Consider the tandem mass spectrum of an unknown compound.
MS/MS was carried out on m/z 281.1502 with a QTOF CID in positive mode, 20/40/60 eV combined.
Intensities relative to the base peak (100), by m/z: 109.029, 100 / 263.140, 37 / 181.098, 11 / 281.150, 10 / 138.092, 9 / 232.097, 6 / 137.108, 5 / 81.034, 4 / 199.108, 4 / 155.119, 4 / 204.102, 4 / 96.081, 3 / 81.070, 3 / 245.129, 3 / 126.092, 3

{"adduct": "[M+H]+", "neutral_mass": "280.1423", "precursor_ion": "C14H21N2O4+", "fragments": "263.140 C14H19N2O3+; 181.098 C9H13N2O2+; 109.029 C6H5O2+", "neutral_losses": "H2O (water) to 263.140", "formula": "C14H20N2O4", "rdbe": "6", "groups": "amide, alcohol, piperidine, furan", "smiles": "CNC(=O)CC1(O)CCCN(C(=O)c2occc2C)C1"}
